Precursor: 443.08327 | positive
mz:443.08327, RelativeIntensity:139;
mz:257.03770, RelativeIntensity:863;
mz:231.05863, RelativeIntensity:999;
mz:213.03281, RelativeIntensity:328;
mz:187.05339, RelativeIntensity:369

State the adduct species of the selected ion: [M+H]+. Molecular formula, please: C20H18N4O4S2. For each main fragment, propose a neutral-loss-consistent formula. 257.03770 C13H9N2O2S+, 231.05863 C12H11N2OS+, 213.03281 C8H9N2O3S+, 187.05339 C7H11N2O2S+. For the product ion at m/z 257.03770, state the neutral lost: C7H10N2O2S. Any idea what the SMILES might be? CCOC(=O)Cc1csc(NC(=O)c2sc3nc4ccc(OC)cc4cc3c2N)n1. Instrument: Orbitrap ID-X. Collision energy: 20% (normalized).
